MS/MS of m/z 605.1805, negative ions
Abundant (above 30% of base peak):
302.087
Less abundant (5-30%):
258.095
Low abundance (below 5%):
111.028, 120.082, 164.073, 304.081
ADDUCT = [2M-H]-
FORMULA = C16H17NO3S
PRECURSOR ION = C32H33N2O6S2-
SMILES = O=C(O)CCc1ccc(NC(=O)CCc2ccsc2)cc1
INSTRUMENT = Bruker timsTOF Pro 2
COLLISION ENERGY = stepped 20/40/60 eV
CCS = 234.4
